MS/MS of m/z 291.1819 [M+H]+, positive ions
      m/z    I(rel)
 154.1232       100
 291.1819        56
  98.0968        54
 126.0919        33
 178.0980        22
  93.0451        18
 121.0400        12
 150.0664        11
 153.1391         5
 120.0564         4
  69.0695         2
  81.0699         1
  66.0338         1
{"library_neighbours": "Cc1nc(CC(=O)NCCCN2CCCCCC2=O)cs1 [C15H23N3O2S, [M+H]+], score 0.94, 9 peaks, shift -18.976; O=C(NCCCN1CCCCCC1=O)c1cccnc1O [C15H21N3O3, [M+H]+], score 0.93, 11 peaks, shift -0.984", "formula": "C15H22N4O2", "precursor_ion": "C15H23N4O2+", "smiles": "Cc1cnc(C(=O)NCCCN2CCCCCC2=O)cn1", "instrument": "Bruker timsTOF Pro 2", "collision_energy": "20/40/60 eV combined", "ccs": "169.6"}
